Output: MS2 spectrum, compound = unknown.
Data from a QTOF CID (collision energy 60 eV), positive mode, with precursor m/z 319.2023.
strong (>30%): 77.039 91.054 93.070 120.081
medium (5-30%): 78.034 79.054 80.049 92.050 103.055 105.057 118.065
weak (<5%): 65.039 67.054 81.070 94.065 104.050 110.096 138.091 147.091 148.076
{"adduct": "[M+H]+", "neutral_mass": "318.1943", "precursor_ion": "C18H27N2O3+", "fragments": "120.081 C8H10N+, 118.065 C8H8N+, 103.055 C8H7+, 93.070 C7H9+, 92.050 C6H6N+, 91.054 C7H7+, 79.054 C6H7+, 77.039 C6H5+", "formula": "C18H26N2O3", "rdbe": "7", "groups": "carboxylic acid; amide; pyridine; piperidine", "smiles": "CC(C)c1ccc(C(=O)N2CCCC(C(C)(C)C(=O)O)C2)nc1"}
